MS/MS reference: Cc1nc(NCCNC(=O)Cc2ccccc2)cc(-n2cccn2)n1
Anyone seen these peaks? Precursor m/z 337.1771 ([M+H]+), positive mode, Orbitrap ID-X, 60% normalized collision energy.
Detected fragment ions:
**tall (above 30% of base peak)** 91.0542 162.0913 176.0931 202.1087
**medium (5-30%)** 44.0495 67.0290 69.0447 93.0446
**short (below 5%)** 108.0556 110.0713 118.0651 161.0822
